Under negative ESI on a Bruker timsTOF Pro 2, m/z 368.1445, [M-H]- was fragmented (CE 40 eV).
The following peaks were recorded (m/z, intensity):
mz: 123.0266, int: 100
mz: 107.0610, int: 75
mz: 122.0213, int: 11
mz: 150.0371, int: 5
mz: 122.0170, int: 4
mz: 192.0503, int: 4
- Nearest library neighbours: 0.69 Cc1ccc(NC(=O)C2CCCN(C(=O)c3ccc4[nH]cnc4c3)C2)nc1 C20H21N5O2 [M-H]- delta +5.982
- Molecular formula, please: C20H23N3O2S
- Tentative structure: Cc1ccc(NC(=O)C2CCCN(C(=O)c3sccc3C3CC3)C2)nc1
